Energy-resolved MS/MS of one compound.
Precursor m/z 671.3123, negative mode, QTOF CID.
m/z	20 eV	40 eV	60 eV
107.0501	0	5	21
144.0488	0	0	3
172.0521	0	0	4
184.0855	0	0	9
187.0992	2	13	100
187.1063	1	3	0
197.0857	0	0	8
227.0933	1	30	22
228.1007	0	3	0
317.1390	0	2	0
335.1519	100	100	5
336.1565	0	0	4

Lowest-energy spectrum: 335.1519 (C19H19N4O2-) on top. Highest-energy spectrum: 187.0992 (C10H11N4-) on top.
ADDUCT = [2M-H]-
FORMULA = C19H20N4O2
SMILES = CCc1n[nH]c(-c2ccccc2NC(=O)COc2ccc(C)cc2)n1
